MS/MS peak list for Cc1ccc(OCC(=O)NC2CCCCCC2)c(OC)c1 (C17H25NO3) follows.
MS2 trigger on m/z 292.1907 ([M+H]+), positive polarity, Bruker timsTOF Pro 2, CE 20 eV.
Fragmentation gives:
-----
97.101=3 "C7H13+";
121.065=4 "C8H9O+";
136.052=8 "C8H8O2+";
138.068=4 "C8H10O2+";
151.076=100 "C9H11O2+";
154.123=3 "C9H16NO+";
196.098=57 "C10H14NO3+";
292.191=36 "C17H26NO3+"
-----
Collision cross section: 176.0
